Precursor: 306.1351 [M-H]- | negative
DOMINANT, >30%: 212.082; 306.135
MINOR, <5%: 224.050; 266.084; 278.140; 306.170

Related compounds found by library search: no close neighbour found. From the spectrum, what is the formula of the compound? C17H17N5O. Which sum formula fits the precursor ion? C17H16N5O-. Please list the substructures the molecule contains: amide, benzene ring, imidazole. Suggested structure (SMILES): Cc1cnc(C(=O)Nc2cccc(-c3nc(C)c(C)[nH]3)c2)cn1. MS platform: Orbitrap ID-X. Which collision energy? 20% (normalized).
